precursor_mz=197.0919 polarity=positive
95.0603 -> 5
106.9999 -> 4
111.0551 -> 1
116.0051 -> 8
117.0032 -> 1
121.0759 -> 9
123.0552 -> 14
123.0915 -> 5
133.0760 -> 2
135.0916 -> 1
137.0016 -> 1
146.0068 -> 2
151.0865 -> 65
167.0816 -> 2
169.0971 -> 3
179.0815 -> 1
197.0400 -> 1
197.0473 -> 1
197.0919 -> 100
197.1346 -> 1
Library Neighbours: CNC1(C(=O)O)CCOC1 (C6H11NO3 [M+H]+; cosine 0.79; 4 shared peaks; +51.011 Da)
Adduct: [M+H]+
Neutral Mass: 196.0848
Formula: C9H12N2O3
Fragments: 151.0865 C8H11N2O+, 123.0915 C7H11N2+, 123.0552 C6H7N2O+, 121.0759 C7H9N2+, 95.0603 C5H7N2+
Groups: carboxylic acid; pyrazole
Smiles: C(=O)(O)C1OCCC1c1cnn(C)c1
Instrument: Orbitrap ID-X
Collision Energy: NCE 20%
